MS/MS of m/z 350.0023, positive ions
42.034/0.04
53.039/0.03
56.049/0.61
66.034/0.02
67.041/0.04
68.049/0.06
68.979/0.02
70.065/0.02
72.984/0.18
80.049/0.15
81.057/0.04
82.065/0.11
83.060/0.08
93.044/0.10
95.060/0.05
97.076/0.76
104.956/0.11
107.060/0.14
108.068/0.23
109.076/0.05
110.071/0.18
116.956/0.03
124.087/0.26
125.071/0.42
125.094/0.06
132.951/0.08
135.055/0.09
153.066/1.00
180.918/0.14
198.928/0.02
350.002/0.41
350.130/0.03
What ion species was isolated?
[M+H]+
Formula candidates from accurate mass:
C12H5ClFN7OS (+0.4 ppm), C11H12ClN3O4S2 (-2.2 ppm), C11H4ClN7O5 (-3.5 ppm), C11H10Cl2FN5OS (-4.8 ppm); 59 CHNOPSFCl formulas within 5 ppm
Give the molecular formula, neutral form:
C11H12ClN3O4S2
Fragmentation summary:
153.066 C7H9N2O2+; 125.071 C6H9N2O+; 124.087 C6H10N3+; 108.068 C6H8N2+; 97.076 C5H9N2+
SMILES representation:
Cc1c(C(NS(=O)(=O)c2ccc(Cl)s2)C(=O)O)cnn1C
What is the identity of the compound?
2-(5-chlorothiophene-2-sulfonamido)-2-(1,5-dimethyl-1H-pyrazol-4-yl)acetic acid
Which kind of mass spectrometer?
Orbitrap ID-X, MSn scans merged into one pseudo-MS2
CE:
stepped or merged NCE 20/30/40/60
